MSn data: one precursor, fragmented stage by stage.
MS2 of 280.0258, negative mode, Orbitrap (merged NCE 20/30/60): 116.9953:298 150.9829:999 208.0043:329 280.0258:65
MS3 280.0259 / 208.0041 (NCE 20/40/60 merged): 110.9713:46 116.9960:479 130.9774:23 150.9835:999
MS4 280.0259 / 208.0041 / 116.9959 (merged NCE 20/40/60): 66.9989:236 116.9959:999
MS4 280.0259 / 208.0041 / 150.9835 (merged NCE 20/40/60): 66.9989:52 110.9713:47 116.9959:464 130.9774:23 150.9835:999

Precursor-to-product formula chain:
C10H9F3NO3S-, minus FH5O3 gives C10H4F2NS-
ADDUCT	[M-H]-
FORMULA	C10H10F3NO3S
SMILES	CN(CCC(=O)O)C(=O)c1ccsc1C(F)(F)F
